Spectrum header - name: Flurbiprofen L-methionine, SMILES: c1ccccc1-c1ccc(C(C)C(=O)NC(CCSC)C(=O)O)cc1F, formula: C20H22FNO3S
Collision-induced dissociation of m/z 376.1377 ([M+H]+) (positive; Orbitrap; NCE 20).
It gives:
strong (>30%): 104.053 150.058 199.092 328.134
medium (5-30%): 56.049 133.032 282.129 330.132
weak (<5%): 61.011
